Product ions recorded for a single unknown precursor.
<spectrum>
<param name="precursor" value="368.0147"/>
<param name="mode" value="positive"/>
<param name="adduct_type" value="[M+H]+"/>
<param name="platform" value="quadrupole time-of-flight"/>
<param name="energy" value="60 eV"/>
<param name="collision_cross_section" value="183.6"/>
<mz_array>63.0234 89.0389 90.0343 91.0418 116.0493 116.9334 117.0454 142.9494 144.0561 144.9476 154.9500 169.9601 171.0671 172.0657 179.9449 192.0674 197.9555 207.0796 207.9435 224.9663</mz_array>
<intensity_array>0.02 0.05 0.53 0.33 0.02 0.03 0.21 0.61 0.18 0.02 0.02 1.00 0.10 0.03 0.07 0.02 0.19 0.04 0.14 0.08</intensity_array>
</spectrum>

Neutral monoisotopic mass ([M+H]+): 368.0147 - 1.0073 = 367.0074 Da
Elemental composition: C16H10BrN5O, +1.5 ppm, RDBE 14.
Major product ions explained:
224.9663 C8H6BrN2O+, loss of C8H5N3
144.0561 C8H6N3+, loss of C8H5BrN2O
117.0454 C7H5N2+, loss of C9H6BrN3O
Fragment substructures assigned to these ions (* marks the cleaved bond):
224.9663 *Oc1ncnc2ccc(Br)cc12
144.0561 *c1ccc(-n2cncn2)cc1
Hence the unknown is Brc1ccc2ncnc(Oc3ccc(-n4cncn4)cc3)c2c1, corresponding to C16H10BrN5O.
